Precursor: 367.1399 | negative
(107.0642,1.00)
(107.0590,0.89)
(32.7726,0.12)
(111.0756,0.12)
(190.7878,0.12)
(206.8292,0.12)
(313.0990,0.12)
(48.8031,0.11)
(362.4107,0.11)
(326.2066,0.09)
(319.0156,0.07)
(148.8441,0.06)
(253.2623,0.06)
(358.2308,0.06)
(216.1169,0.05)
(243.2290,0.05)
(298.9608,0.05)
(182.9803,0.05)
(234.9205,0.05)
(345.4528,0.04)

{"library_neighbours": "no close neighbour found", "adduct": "[M-H]-", "candidate_formulas": "C17H19F3N4O2 (+3.2 ppm), C22H22ClFN2 (+4.4 ppm), C12H26ClN6O3P (-5.6 ppm); 89 CHNOPSFCl formulas within 10 ppm", "formula": "C17H19F3N4O2", "precursor_ion": "C17H18F3N4O2-", "smiles": "CC1Cc2c(C(=O)NCCc3ccc(C(F)(F)F)cn3)n[nH]c2C(C)O1", "instrument": "Bruker timsTOF Pro 2", "collision_energy": "60 eV", "ccs": "196.3"}
